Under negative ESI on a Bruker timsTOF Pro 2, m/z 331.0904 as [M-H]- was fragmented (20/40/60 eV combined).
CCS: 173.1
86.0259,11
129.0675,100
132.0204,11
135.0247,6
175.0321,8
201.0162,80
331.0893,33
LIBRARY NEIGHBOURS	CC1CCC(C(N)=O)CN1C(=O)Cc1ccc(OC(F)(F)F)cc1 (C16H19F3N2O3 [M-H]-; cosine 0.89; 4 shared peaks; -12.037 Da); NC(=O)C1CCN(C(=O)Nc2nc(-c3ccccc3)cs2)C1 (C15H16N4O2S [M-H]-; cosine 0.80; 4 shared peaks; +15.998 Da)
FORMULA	C14H15F3N2O4
FRAGMENTS	135.0247 C8H4FO-, 132.0204 C6H3F3-, 129.0675 C5H9N2O2-, 86.0259 C3H4NO2-
GROUPS	amide; benzene ring; morpholine; trifluoromethyl
SMILES	NC(=O)C1CN(C(=O)Cc2ccc(OC(F)(F)F)cc2)CCO1
